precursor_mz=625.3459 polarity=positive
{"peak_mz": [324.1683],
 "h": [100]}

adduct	[2M+Na]+
neutral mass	301.1790
formula	C17H23N3O2
precursor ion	C34H46N6NaO4+
fragments	324.1683 C17H23N3NaO2+
instrument	Bruker timsTOF Pro 2
collision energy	20/40/60 eV combined
ccs	254.0
